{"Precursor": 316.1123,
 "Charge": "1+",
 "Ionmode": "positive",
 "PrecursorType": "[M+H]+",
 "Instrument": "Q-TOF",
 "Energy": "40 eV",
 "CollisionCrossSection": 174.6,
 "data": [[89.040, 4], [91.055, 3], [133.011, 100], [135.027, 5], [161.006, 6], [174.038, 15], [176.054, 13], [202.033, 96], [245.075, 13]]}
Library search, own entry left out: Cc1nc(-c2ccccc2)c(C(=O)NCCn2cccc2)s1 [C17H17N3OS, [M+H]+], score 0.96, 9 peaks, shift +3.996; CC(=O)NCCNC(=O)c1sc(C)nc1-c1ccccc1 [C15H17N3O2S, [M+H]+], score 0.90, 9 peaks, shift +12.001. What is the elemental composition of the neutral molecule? C16H17N3O2S. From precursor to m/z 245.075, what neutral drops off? C3H5NO. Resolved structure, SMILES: Cc1nc(-c2ccccc2)c(C(=O)NC2CCN(C)C2=O)s1.
